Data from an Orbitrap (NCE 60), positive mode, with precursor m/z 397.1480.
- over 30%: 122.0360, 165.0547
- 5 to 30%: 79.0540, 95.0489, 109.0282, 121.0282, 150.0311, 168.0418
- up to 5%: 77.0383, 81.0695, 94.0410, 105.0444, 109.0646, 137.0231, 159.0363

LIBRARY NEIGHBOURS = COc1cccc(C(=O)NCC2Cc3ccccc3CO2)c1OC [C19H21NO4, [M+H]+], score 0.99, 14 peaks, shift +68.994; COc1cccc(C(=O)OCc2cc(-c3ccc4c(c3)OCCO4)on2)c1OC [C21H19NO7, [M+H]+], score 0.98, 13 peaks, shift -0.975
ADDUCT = [M+H]+
CANDIDATE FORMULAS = C18H19F3N4O3 (-0.5 ppm), C18H27F3O2S2 (+0.7 ppm), C16H30ClN2O3PS (+1.0 ppm), C15H28F4O3S2 (-2.2 ppm), C23H24O4S (+3.0 ppm); 77 CHNOPSFCl formulas within 5 ppm
FORMULA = C18H19F3N4O3
FRAGMENTS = 165.0547 C9H9O3+; 121.0282 C7H5O2+; 109.0646 C7H9O+; 95.0489 C6H7O+; 79.0540 C6H7+
SMILES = COc1cccc(C(=O)N2CCN(c3ccc(C(F)(F)F)nn3)CC2)c1OC
